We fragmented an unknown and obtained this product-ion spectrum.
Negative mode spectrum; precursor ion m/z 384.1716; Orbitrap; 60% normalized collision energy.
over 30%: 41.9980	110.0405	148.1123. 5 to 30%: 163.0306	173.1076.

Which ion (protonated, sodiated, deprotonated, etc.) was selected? [M-H]-
What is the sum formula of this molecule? C21H24FN3O3
Canonical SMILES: CC(C)(C)c1ccc(NC(=O)NCC2CN(c3ccc(F)cc3)C(=O)O2)cc1
